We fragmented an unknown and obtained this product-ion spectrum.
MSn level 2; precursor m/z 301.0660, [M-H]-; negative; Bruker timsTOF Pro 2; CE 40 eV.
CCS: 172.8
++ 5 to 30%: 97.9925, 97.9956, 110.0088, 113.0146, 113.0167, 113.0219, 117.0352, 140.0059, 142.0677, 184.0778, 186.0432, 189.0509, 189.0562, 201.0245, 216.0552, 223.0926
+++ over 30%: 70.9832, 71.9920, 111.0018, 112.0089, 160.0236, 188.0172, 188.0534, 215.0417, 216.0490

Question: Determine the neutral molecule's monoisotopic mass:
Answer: 302.0725
Question: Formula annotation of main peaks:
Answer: 215.0417 C12H9NOS-; 113.0167 C4H5N2S-; 111.0018 C4H3N2S-
Question: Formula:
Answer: C15H14N2O3S
Question: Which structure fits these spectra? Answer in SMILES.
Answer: N(Cc1nc(C(=O)O)cs1)C(=O)C1(c2ccccc2)CC1
